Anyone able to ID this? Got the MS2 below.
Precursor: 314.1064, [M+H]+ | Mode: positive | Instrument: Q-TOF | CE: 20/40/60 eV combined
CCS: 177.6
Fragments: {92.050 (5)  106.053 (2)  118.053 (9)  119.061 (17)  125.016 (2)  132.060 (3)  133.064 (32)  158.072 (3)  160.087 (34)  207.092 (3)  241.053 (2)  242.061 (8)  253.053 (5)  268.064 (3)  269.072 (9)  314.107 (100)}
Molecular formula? C17H16ClN3O. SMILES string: Clc1ccc(C2CN(c3nc4ccccc4[nH]3)CCO2)cc1.
